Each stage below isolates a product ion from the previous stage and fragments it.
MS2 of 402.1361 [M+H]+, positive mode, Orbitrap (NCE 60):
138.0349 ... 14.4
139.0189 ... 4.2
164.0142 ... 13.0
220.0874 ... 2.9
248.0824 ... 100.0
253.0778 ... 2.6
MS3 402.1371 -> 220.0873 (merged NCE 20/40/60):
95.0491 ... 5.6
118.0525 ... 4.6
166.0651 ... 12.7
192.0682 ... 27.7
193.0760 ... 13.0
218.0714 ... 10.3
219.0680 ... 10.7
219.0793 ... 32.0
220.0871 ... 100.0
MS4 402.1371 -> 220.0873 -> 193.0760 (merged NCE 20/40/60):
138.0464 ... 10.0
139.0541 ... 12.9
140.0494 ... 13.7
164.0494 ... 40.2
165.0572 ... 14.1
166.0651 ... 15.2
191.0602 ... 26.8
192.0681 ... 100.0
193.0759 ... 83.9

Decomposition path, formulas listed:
C22H17FN5O2+ -(C8H7FN2O2)-> C14H10N3+ -(CHN)-> C13H9N2+
1. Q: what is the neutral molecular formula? C22H16FN5O2
2. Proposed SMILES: NC(=O)c1cc(NC(=O)c2cn(-c3ccccc3)nc2-c2ccncc2)ccc1F
